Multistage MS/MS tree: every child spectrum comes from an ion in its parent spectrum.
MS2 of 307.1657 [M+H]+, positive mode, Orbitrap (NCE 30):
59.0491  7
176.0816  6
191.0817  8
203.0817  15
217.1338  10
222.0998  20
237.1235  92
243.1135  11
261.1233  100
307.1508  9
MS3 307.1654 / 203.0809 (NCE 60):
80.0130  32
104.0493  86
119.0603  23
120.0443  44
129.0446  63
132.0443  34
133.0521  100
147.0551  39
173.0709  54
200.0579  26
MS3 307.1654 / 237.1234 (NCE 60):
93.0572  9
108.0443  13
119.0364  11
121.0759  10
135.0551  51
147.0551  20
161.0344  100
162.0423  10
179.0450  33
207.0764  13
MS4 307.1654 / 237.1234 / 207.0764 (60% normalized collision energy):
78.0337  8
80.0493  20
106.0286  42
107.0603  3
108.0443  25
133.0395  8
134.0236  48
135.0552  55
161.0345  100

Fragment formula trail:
C16H23N2O4+, minus C5H12O2 gives C11H11N2O2+
C16H23N2O4+, minus C4H6O gives C12H17N2O3+, minus C2H6 gives C10H11N2O3+
{"formula": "C16H22N2O4", "smiles": "CCOC(=O)Nc1ccc2c(c1)N(CC)C(=O)C(C)(C)CO2"}
